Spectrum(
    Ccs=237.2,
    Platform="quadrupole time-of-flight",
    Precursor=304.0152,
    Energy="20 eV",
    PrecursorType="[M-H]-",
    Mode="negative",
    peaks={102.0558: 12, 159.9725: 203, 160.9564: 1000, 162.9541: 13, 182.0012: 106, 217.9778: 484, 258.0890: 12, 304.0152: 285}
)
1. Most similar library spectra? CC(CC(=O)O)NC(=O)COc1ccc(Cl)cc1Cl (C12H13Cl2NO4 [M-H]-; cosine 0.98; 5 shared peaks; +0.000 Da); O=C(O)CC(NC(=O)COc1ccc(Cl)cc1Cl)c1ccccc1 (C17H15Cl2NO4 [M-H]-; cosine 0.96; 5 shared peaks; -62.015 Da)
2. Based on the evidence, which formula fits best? C12H13Cl2NO4
3. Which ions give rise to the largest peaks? 217.9778 C8H6Cl2NO2-; 182.0012 C8H5ClNO2-; 160.9564 C6H3Cl2O-
4. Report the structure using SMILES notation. c1c(Cl)ccc(OCC(=O)NCC(C)C(=O)O)c1Cl
